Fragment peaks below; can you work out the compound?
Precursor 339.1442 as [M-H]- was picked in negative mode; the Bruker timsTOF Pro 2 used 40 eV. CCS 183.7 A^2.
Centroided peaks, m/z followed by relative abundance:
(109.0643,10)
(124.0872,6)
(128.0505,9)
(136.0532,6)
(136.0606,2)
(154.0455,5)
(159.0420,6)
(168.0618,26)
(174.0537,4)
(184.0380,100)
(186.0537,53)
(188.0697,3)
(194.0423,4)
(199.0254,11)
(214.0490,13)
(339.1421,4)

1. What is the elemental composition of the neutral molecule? C16H19F3N4O
2. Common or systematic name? 2-{[2-methyl-5-(trifluoromethyl)phenyl]amino}-N-(1,3,5-trimethyl-1H-pyrazol-4-yl)acetamide
3. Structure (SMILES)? Cc1ccc(C(F)(F)F)cc1NCC(=O)Nc1c(C)nn(C)c1C
